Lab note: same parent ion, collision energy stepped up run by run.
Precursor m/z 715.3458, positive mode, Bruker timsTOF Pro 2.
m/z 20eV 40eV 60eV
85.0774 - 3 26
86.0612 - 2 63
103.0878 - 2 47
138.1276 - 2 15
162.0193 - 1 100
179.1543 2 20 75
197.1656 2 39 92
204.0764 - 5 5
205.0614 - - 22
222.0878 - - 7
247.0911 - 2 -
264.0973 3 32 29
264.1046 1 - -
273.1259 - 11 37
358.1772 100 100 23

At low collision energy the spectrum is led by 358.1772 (C19H24N3O4+); at high energy, 162.0193 (C8H4NO3+) takes over.
Which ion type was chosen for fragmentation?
[2M+H]+
Top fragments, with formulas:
358.1772 C19H24N3O4+; 264.0973 C12H14N3O4+; 205.0614 C10H9N2O3+; 197.1656 C11H21N2O+; 179.1543 C11H19N2+; 162.0193 C8H4NO3+; 138.1276 C9H16N+; 86.0612 C4H8NO+
Chemical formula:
C19H23N3O4
Structure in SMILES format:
o1c(=O)[nH]c2cc(C(=O)N3CCN(C(C)=O)C4(CCCCC4)C3)ccc12
